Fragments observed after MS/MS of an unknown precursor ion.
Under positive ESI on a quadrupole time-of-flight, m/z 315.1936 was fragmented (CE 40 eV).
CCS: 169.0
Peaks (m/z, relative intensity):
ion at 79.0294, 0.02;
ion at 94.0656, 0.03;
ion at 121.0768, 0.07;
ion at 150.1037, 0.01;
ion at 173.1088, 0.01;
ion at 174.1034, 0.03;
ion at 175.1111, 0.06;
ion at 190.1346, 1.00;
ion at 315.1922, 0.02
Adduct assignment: [M+H]+
State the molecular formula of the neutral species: C16H22N6O
In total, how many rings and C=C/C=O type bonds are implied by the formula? 9
Annotation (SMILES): CC(=O)Nc1ccn(C2CCN(c3ccnc(C(C)C)n3)C2)n1
